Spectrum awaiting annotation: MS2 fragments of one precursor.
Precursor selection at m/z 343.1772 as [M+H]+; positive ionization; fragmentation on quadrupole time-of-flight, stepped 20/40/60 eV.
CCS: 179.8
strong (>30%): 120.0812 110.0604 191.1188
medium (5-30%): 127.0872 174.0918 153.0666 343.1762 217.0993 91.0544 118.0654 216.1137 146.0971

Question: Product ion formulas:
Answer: 191.1188 C11H15N2O+, 174.0918 C11H12NO+, 127.0872 C6H11N2O+, 120.0812 C8H10N+, 110.0604 C6H8NO+
Question: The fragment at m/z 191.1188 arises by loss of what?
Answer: C7H8N2O2
Question: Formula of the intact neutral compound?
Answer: C18H22N4O3
Question: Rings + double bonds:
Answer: 10
Question: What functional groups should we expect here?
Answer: lactam; urea; benzene ring
Question: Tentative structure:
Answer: Cc1ccc(N2CCC(NC(=O)NCc3nc(C)c(C)o3)C2=O)cc1
